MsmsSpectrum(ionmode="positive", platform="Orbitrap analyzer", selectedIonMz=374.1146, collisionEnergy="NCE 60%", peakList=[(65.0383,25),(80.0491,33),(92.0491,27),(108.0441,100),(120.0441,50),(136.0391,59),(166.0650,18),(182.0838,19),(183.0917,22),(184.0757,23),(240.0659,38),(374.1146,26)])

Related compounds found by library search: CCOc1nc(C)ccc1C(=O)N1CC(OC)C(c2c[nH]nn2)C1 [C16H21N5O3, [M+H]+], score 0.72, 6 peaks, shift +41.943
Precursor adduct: [M+H]+
Possible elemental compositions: C14H15N9O2S (+1.0 ppm), C21H15N3O4 (+2.9 ppm), C15H23ClF3NO2S (-4.5 ppm); 61 CHNOPSFCl formulas within 5 ppm
From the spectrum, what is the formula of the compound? C21H15N3O4
Any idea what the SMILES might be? O=C(O)c1ccc(-n2nc(-c3ccccc3O)nc2-c2ccccc2O)cc1
Molecule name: Deferasirox
